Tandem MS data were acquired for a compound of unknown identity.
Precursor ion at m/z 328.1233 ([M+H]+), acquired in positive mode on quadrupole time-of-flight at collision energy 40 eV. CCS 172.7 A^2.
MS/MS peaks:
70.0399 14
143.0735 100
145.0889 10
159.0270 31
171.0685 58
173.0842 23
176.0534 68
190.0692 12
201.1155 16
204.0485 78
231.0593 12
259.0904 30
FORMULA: C16H17N5OS
GROUPS: amide, benzene ring, thiazole
SMILES: O=C(CCn1cncn1)Nc1nc2c3c(ccc2s1)CCCC3
NAME: N-{6H,7H,8H,9H-naphtho[1,2-d][1,3]thiazol-2-yl}-3-(1H-1,2,4-triazol-1-yl)propanamide
